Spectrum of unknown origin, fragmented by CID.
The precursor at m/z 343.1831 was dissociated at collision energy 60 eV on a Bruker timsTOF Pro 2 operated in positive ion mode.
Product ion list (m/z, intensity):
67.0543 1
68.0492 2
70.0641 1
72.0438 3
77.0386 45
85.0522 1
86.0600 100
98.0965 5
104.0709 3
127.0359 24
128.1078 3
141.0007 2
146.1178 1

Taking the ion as [M+H]+, the neutral mass is 343.1831 - 1.0073 = 342.1758 Da.
44 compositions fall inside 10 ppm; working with C17H24F2N2O3 (+0.9 ppm; RDBE 6).
Going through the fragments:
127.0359 C7H5F2+, loss of C10H20N2O3
98.0965 C6H12N+, loss of C11H13F2NO3
86.0600 C4H8NO+, loss of C13H17F2NO2
77.0386 C6H5+, loss of C11H20F2N2O3; phenyl
Substructure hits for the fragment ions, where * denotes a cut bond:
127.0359 *C(*)c1ccc(F)cc1F
Taken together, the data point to CC(O)CC1COCCN1C(=O)NCC(C)c1ccc(F)cc1F (C17H24F2N2O3).
Why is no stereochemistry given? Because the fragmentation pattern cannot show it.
